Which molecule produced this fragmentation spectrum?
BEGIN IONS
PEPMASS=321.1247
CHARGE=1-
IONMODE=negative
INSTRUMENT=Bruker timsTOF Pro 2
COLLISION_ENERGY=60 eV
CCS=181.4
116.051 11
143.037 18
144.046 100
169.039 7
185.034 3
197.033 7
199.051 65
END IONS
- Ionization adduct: [M-H]-
- Formula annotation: C19H18N2O3
- What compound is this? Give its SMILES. COc1ccc(CCNC(=O)c2c[nH]c(=O)c3ccccc23)cc1
